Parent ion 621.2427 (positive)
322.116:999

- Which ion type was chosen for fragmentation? [2M+Na]+
- Provide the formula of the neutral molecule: C16H17N3O3
- Precursor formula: C32H34N6NaO6+
- Assign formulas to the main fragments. 322.116 C16H17N3NaO3+
- Instrument: Bruker timsTOF Pro 2
- CE: stepped 20/40/60 eV
- Collision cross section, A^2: 260.0
